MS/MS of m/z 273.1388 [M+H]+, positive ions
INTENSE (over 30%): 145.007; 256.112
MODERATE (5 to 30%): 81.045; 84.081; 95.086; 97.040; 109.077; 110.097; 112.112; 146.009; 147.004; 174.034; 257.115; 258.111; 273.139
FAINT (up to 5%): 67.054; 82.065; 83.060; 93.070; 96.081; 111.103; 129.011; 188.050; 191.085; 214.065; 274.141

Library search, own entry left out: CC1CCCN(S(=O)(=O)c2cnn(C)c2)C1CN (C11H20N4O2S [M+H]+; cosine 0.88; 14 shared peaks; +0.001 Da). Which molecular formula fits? C11H20N4O2S. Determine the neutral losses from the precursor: H3N (ammonia) to 256.112. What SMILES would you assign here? CC(N)C1CCCCN1S(=O)(=O)c1cnn(C)c1. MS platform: Bruker timsTOF Pro 2. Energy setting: stepped 20/40/60 eV. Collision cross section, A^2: 161.4.
